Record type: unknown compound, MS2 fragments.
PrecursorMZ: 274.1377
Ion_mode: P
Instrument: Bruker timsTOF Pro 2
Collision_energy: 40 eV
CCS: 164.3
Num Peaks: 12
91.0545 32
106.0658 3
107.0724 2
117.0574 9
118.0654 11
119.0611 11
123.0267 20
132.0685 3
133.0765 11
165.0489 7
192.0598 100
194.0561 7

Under [M+H]+, neutral M equals 274.1377 - 1.0073 = 273.1304 Da.
How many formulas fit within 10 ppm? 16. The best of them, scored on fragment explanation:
C15H19N3S +1.7 ppm, 96%
C12H20FN3OS -2.5 ppm, 53%
C14H21ClFNO +3.1 ppm, 66%
C13H21FNO2P +3.8 ppm, 72%
Preferred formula C15H19N3S -- +1.7 ppm, RDBE 8, strongest fragment support.
Given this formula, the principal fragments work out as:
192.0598 C9H10N3S+, loss of C6H10
165.0489 C8H9N2S+, loss of C7H11N
91.0545 C7H7+, loss of C8H13N3S
The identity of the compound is Cc1ccccc1-n1cnnc1SCC1(C)CCC1, formula C15H19N3S.
